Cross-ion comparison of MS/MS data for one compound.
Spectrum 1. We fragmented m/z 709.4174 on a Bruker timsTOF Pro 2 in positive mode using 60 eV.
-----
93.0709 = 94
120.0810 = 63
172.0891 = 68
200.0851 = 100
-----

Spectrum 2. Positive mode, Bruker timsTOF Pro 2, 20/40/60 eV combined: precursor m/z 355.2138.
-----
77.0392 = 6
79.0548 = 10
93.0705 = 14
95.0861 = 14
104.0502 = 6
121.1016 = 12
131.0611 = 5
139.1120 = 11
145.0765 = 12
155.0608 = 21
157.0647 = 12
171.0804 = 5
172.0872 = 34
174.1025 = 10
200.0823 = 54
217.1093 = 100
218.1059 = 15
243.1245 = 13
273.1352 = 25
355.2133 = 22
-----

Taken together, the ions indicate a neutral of 354.2051 from 709.4174 as [2M+H]+, 354.2065 from 355.2138 as [M+H]+.
1. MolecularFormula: C20H26N4O2
2. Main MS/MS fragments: from the [2M+H]+ precursor, 120.0810 C8H10N+; 93.0709 C7H9+
3. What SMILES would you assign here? Cn1cc(Nc2cccc(C(=O)NC3CCOC4(CCCC4)C3)c2)cn1
